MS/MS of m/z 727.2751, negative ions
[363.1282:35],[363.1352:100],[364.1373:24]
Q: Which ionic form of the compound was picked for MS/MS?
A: [2M-H]-
Q: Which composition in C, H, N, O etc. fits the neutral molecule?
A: C21H20N2O4
Q: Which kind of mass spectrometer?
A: Bruker timsTOF Pro 2
Q: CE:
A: 40 eV
Q: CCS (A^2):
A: 276.1
